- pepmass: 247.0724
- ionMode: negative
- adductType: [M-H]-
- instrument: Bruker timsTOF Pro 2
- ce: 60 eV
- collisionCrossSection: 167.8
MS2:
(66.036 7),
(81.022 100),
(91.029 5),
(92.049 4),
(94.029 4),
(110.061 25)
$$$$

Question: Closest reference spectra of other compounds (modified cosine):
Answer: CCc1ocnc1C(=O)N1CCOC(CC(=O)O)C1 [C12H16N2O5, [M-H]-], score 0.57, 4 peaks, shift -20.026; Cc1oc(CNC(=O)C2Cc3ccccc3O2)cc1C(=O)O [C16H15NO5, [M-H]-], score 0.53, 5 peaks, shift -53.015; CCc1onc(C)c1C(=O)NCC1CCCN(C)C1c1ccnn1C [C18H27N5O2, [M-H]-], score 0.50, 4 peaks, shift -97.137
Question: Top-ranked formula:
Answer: C12H12N2O4
Question: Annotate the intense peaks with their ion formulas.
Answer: 110.061 C6H8NO-; 94.029 C5H4NO-; 92.049 C6H6N-; 91.029 C5H3N2-; 66.036 C4H4N-
Question: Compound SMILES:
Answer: Cc1oc(CNC(=O)c2ccc[nH]2)cc1C(=O)O
